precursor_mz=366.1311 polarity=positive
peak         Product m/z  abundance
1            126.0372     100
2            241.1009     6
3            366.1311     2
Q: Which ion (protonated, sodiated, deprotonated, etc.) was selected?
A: [M+H]+
Q: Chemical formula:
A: C17H23N3O2S2
Q: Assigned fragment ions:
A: 241.1009 C11H17N2O2S+; 126.0372 C6H8NS+
Q: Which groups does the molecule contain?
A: tertiary amine; sulfonamide; benzene ring; thiazole
Q: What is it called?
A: N-[(2,4-dimethyl-1,3-thiazol-5-yl)methyl]-N-methyl-1-phenylmethanesulfonylazetidin-3-amine
Q: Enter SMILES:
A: Cc1nc(C)c(CN(C)C2CN(S(=O)(=O)Cc3ccccc3)C2)s1
Q: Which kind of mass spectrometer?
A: Orbitrap ID-X
Q: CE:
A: NCE 20
